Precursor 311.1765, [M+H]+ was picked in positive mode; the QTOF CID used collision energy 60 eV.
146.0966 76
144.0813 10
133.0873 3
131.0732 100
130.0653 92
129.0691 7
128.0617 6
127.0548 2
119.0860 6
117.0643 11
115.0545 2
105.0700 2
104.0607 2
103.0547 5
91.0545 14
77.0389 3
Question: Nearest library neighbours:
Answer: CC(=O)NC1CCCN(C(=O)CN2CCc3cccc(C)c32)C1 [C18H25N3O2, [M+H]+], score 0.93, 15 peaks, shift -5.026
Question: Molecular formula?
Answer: C19H22N2O2
Question: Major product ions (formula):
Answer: 146.0966 C10H12N+, 144.0813 C10H10N+, 131.0732 C9H9N+, 130.0653 C9H8N+, 129.0691 C10H9+, 128.0617 C10H8+, 119.0860 C9H11+, 91.0545 C7H7+
Question: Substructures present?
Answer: amide; aniline nitrogen; benzene ring
Question: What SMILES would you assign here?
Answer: CCOc1ccccc1NC(=O)CN1CCc2c(C)cccc21
Question: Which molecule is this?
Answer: N-(2-ethoxyphenyl)-2-(4-methyl-2,3-dihydro-1H-indol-1-yl)acetamide
